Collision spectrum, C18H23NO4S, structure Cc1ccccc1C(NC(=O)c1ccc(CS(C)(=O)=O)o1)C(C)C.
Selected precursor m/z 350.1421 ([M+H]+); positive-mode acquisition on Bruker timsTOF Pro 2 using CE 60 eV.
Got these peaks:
[77.040, 50] C6H5+
[79.055, 84] C6H7+
[96.046, 23] C5H6NO+
[103.056, 82] C8H7+
[105.071, 999] C8H9+
[119.086, 40]
[124.039, 24] C6H6NO2+
CCS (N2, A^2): 181.3
